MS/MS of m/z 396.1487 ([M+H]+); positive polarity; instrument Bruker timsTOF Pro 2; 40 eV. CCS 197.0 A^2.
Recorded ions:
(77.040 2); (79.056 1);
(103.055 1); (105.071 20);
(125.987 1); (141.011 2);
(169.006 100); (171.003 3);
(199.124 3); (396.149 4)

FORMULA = C22H22ClN3O2
PRECURSOR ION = C22H23ClN3O2+
DIAGNOSTIC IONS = 77.040 = phenyl
SMILES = COc1ccc(C(=O)N2CCc3c(ncn3CCc3ccccc3)C2)cc1Cl
NAME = 5-(3-chloro-4-methoxybenzoyl)-1-(2-phenylethyl)-1H,4H,5H,6H,7H-imidazo[4,5-c]pyridine
